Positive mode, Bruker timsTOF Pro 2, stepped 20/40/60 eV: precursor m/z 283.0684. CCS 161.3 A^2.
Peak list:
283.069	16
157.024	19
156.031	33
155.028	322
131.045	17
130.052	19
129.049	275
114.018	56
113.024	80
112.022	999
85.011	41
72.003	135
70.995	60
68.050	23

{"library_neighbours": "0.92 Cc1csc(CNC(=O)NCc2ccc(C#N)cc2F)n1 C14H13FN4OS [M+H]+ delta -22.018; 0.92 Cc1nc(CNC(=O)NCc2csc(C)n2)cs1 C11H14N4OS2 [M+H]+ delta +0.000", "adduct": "[M+H]+", "formula": "C11H14N4OS2", "fragments": "155.028 C6H7N2OS+; 129.049 C5H9N2S+; 112.022 C5H6NS+", "smiles": "Cc1csc(CNC(=O)NCc2nc(C)cs2)n1"}
